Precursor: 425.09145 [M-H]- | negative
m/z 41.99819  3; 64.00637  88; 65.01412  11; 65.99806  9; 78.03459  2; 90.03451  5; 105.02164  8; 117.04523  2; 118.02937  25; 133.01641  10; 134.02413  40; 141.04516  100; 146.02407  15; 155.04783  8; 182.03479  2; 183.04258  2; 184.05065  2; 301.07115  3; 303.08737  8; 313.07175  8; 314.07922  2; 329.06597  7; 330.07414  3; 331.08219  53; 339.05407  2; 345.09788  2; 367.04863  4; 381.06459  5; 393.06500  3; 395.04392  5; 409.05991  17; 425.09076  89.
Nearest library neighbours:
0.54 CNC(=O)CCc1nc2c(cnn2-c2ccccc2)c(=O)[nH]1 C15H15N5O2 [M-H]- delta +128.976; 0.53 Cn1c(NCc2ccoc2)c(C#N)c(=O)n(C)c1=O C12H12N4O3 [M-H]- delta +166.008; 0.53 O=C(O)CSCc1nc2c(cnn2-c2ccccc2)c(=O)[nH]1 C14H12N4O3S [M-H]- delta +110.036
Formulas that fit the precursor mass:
C20H18N4O5S (-2.5 ppm), C19H24FN2O2PS2 (-3.2 ppm), C12H17ClF6N6O2 (-4.3 ppm); 135 CHNOPSFCl formulas within 5 ppm
What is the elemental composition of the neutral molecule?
C20H18N4O5S
What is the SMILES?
COc1cccc(-c2nc3c(c(S(C)(=O)=O)nn3-c3ccccc3)c(=O)[nH]2)c1OC
Which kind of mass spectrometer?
Orbitrap ID-X, MSn scans merged into one pseudo-MS2
Which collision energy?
NCE 20/40/45/60 merged
